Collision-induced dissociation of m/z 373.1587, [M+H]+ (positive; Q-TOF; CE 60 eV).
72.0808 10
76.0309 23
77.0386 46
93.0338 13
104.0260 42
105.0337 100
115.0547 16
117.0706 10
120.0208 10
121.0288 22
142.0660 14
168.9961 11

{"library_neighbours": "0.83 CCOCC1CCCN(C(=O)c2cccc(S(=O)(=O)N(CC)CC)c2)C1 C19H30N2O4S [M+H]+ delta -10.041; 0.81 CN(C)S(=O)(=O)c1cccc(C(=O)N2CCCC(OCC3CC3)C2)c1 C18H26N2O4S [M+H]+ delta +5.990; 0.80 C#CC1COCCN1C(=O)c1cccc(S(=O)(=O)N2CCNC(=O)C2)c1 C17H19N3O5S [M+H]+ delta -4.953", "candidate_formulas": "C13H30ClN4O2PS (-0.4 ppm), C15H27F3N2OS2 (-0.7 ppm), C20H24N2O3S (+1.8 ppm), C17H28ClF3OS (+3.4 ppm), C15H28ClF2N2O2P (-8.3 ppm); 96 CHNOPSFCl formulas within 10 ppm", "formula": "C20H24N2O3S", "fragments": "115.0547 C9H7+, 105.0337 C7H5O+, 104.0260 C7H4O+, 77.0386 C6H5+, 76.0309 C6H4+", "diagnostic_ions": "105.0337 = benzoyl, 77.0386 = phenyl", "smiles": "CCN(CC)S(=O)(=O)c1cccc(C(=O)N2CCc3ccccc3C2)c1"}
